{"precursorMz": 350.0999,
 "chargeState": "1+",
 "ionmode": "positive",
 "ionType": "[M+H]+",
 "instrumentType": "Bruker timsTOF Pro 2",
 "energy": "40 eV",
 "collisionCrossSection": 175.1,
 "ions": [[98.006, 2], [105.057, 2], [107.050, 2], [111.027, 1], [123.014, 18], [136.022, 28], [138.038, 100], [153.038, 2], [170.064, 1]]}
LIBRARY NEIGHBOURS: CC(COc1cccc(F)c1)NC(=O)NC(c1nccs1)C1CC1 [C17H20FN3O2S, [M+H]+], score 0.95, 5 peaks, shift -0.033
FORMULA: C16H19N3O2S2
FRAGMENTS: 138.038 C7H8NS+; 136.022 C7H6NS+; 123.014 C6H5NS+
SMILES: c1(CNC(=O)NC(c2nccs2)C2CC2)ccc(S(C)=O)cc1
